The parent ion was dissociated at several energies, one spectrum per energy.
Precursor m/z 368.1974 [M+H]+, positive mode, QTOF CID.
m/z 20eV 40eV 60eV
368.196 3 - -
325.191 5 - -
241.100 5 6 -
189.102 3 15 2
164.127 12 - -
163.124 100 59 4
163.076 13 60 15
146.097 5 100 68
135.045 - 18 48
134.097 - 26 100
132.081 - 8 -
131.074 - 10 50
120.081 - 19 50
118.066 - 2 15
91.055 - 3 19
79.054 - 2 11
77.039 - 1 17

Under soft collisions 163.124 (C10H15N2+) leads; under hard collisions 134.097 (C9H12N+) leads.
fragments	189.102 C11H13N2O+, 163.124 C10H15N2+, 163.076 C10H11O2+, 146.097 C10H12N+, 135.045 C8H7O2+, 134.097 C9H12N+, 131.074 C9H9N+, 120.081 C8H10N+
formula	C21H25N3O3
smiles	CN1CCN(C(=O)NCc2cccc3c2OCCCO3)Cc2ccccc21
